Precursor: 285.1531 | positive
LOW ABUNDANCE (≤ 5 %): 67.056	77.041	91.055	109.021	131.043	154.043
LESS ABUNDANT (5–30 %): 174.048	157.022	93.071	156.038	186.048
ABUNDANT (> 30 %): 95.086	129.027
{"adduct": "[M+H]+", "candidate_formulas": "C13H18F2N4O (+3.4 ppm), C7H21ClN8O2 (-6.3 ppm), C12H22F2O5 (+8.1 ppm); 20 CHNOPSFCl formulas within 10 ppm", "formula": "C13H18F2N4O", "smiles": "NC1(CNC(=O)c2cc(C(F)F)ncn2)CCCCC1", "instrument": "Bruker timsTOF Pro 2", "collision_energy": "40 eV", "ccs": "168.7"}
